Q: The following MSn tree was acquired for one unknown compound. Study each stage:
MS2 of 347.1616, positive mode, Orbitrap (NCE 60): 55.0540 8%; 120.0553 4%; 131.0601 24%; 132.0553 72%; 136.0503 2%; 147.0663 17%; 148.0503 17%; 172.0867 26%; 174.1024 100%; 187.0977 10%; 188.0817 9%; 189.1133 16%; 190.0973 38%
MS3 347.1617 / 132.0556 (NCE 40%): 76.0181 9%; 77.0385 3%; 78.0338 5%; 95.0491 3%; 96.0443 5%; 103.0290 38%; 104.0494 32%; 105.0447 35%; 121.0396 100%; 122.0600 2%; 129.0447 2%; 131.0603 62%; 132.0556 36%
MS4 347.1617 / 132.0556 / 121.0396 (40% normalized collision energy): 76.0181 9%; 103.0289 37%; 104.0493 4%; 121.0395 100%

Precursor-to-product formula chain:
C19H19N6O+, minus C12H13N3O gives C7H6N3+
1. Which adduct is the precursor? [M+H]+
2. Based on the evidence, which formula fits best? C19H18N6O
3. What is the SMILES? c1(Cc2c[nH]c3ncccc23)nc(-c2ccnc(N3CCCC3)c2)no1
